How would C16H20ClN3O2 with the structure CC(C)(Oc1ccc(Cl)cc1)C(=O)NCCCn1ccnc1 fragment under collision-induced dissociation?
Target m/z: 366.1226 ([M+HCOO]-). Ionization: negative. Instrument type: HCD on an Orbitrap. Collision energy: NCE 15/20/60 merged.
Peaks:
5–30 %: 126.995
> 30 %: 44.998	67.030	234.079	320.116
